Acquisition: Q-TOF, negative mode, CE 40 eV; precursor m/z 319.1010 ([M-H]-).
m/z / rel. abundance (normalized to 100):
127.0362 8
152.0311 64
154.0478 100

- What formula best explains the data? C15H14F2N4O2
- Major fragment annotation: 154.0478 C8H6F2N-, 152.0311 C8H4F2N-, 127.0362 C7H5F2-
- Elucidated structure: Cc1cc(NC(=O)C(=O)N2CCc3c(F)cc(F)cc32)nn1C
